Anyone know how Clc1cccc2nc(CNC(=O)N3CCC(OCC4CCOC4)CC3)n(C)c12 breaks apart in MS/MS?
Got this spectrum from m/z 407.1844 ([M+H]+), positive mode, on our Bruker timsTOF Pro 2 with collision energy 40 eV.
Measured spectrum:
m/z: 84.0812; intensity: 72
m/z: 179.0381; intensity: 701
m/z: 186.1498; intensity: 72
m/z: 222.0436; intensity: 1000
CCS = 190.1
